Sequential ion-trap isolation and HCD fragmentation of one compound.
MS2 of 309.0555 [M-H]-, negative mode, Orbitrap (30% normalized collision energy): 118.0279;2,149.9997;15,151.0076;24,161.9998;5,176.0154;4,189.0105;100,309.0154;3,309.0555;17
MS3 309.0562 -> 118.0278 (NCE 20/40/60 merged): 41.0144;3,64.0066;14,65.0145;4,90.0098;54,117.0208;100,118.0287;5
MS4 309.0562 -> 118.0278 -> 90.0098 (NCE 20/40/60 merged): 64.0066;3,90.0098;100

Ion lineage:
C14H9N6OS- -(C9H7N2OS)-> C5H2N4- -(CH2N)-> C4N3-
Empirical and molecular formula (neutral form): C14H10N6OS
Predicted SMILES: c1ccc(-c2nnc(CSc3ncnc4nc[nH]c34)o2)cc1
Compound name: 6-{[(5-phenyl-1,3,4-oxadiazol-2-yl)methyl]sulfanyl}-9H-purine
